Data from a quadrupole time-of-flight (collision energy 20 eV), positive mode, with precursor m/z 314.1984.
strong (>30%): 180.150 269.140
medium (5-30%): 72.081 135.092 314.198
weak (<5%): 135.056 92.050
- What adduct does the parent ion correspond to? [M+H]+
- Formula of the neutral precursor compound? C17H23N5O
- Report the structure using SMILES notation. CN(C)CCN(Cc1cccnc1)C(=O)NCc1cccnc1
